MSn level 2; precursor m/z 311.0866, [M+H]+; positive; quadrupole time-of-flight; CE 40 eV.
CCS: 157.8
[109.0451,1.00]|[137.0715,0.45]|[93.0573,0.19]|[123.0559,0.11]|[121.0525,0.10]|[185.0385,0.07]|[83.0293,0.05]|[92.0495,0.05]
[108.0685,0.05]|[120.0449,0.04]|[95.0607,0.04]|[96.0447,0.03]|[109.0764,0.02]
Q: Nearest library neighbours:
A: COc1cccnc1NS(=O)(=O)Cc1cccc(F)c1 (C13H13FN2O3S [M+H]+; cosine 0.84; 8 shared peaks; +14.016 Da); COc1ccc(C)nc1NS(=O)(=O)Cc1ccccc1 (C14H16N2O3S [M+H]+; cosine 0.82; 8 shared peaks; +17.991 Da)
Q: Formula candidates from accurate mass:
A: C9H18F4N2OS2 (-1.1 ppm), C14H15FN2O3S (+1.9 ppm), C14H12F2N2O4 (+9.1 ppm); 65 CHNOPSFCl formulas within 10 ppm
Q: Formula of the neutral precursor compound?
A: C14H15FN2O3S
Q: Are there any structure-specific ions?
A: 109.0451 = fluorobenzyl
Q: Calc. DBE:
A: 8
Q: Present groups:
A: methoxy, sulfonamide, benzene ring, pyridine, aryl fluoride
Q: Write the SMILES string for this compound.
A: COc1ccc(C)nc1NS(=O)(=O)Cc1cccc(F)c1
